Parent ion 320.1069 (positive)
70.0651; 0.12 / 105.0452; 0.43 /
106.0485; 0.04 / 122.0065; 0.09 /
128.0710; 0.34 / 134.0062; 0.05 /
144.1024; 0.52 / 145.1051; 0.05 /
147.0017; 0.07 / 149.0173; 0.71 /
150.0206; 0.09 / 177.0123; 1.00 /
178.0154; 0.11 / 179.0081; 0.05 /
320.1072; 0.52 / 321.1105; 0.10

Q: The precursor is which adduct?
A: [M+H]+
Q: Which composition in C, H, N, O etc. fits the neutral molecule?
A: C15H17N3O3S
Q: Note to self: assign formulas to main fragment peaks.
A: 177.0123 C8H5N2OS+; 149.0173 C7H5N2S+; 144.1024 C7H14NO2+; 128.0710 C6H10NO2+; 70.0651 C4H8N+
Q: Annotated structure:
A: COC(=O)CC1CCCN1C(=O)c1sc2ncccc2c1N
Q: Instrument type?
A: Bruker timsTOF Pro 2
Q: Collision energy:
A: 20/40/60 eV combined
Q: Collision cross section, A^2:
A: 175.7
